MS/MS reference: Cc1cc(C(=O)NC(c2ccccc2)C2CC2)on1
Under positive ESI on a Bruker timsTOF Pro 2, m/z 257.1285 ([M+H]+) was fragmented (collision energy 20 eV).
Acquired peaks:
Large (over 30%): 131.0858 [C10H11+]
Medium (5 to 30%): 91.0541 [C7H7+] 110.0234 [C5H4NO2+] 127.0502 [C5H7N2O2+] 139.0504 [C6H7N2O2+] 215.0821 [C12H11N2O2+] 257.1276 [C15H17N2O2+]
Small (up to 5%): 82.0292 [C4H4NO+] 179.0813 [C9H11N2O2+]
